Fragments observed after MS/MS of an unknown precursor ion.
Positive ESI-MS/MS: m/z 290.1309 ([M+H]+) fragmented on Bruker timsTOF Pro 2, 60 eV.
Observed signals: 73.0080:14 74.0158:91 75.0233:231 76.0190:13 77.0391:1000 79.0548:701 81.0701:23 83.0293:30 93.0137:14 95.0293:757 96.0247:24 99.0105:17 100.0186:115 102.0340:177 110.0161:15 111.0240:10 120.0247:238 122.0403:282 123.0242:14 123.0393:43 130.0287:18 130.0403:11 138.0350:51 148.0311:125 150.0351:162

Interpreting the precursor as [M+H]+ gives M = 290.1309 - 1.0073, i.e. 289.1236 Da.
At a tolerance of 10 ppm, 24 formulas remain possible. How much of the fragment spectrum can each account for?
C8H16FN9S +1.0 ppm, 94%
C15H16FN3O2 +3.3 ppm, 99%
C8H13F2N9O +8.7 ppm, 92%
C10H14F3N7 -9.2 ppm, 91%
With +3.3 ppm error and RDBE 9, C15H16FN3O2 fits the fragments better than the alternatives.
Fragment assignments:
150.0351 C8H5FNO+, loss of C7H12N2O
138.0350 C7H5FNO+, loss of C8H12N2O
122.0403 C7H5FN+, loss of C8H12N2O2
120.0247 C7H3FN+, loss of C8H14N2O2
102.0340 C7H4N+, loss of C8H13FN2O2
100.0186 C7H2N+, loss of C8H15FN2O2
79.0548 C6H7+, loss of C9H10FN3O2
77.0391 C6H5+, loss of C9H12FN3O2; phenyl
75.0233 C6H3+, loss of C9H14FN3O2
Fragment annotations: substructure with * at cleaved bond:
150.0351 *Cc1noc2ccc(F)cc12
138.0350 *c1noc2ccc(F)cc12
79.0548 *C1CC(*)C2CC12
77.0391 *C1CC(*)C2CC12
Assigned: rac-(1R,2R,4S,5S)-4-amino-N-[(5-fluoro-1,2-benzoxazol-3-yl)methyl]bicyclo[3.1.0]hexane-2-carboxamide / C15H16FN3O2 / NC1CC(C(=O)NCc2noc3ccc(F)cc23)C2CC12
